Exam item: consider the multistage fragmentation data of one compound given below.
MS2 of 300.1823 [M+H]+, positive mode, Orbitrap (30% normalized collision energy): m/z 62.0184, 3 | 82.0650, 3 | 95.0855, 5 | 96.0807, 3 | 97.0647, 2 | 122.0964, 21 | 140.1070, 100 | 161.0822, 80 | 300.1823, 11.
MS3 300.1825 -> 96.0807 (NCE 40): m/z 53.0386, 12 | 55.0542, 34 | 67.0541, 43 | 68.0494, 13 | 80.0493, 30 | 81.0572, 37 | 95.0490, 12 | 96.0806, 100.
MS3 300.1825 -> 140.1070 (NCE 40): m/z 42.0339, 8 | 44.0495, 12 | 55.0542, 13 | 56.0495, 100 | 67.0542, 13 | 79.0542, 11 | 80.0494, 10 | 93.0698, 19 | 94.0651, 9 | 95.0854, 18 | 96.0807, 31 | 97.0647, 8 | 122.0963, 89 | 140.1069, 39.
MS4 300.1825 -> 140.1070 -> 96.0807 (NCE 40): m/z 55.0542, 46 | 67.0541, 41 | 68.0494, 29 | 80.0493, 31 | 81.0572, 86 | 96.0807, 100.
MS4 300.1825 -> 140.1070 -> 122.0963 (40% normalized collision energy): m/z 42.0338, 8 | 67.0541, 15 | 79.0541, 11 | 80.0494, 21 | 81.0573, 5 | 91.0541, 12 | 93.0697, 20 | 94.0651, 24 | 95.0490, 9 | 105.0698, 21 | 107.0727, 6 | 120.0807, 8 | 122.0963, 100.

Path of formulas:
C16H22N5O+ -(C10H12N4O)-> C6H10N+
C16H22N5O+ -(C8H8N4)-> C8H14NO+ -(C2H4O)-> C6H10N+
C16H22N5O+ -(C8H8N4)-> C8H14NO+ -(H2O)-> C8H12N+
So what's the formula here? C16H21N5O. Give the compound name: 3-(piperidin-4-yl)-N-[4-(4H-1,2,4-triazol-3-yl)phenyl]propanamide. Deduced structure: O=C(CCC1CCNCC1)Nc1ccc(-c2ncn[nH]2)cc1.
